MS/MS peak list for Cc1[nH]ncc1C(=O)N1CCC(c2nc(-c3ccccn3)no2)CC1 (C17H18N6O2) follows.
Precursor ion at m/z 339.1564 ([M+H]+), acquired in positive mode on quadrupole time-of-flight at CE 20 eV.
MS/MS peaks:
strong (>30%): 231.125 [C12H15N4O+] 339.157 [C17H19N6O2+]
medium (5-30%): 109.041 [C5H5N2O+] 257.104 [C13H13N4O2+]
CCS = 173.1
